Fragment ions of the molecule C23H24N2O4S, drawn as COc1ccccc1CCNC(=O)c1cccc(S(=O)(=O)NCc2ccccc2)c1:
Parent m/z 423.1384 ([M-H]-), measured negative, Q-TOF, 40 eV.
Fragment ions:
64.970 : 7 = HO2S-, 106.042 : 13 = C7H6O-, 119.050 : 14 = C8H7O-, 120.046 : 11 = C7H6NO-,
121.066 : 3 = C8H9O-, 152.017 : 3 = C7H6NOS-, 170.028 : 100 = C7H8NO2S-, 184.008 : 10 = C7H6NO3S-,
196.008 : 12 = C8H6NO3S-, 222.093 : 4 = C15H12NO-, 239.100 : 2, 240.104 : 6 = C15H14NO2-,
246.059 : 8 = C13H12NO2S-, 304.067 : 12 = C15H14NO4S-, 318.080 : 11 = C16H16NO4S-, 423.138 : 11 = C23H23N2O4S-
Collision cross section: 197.1
